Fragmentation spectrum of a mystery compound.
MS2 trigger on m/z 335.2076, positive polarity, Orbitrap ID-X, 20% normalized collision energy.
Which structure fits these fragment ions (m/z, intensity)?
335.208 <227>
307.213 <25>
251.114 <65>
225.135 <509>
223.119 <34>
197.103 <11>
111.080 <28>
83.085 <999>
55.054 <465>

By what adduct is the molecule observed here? [M+H]+. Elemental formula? C17H26N4O3. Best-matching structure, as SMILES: C=CC(C)(CC)C(=O)N1CCC(c2nc(C(=O)OCC)n[nH]2)CC1. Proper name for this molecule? ethyl 3-[1-(2-ethyl-2-methylbut-3-enoyl)piperidin-4-yl]-1H-1,2,4-triazole-5-carboxylate.
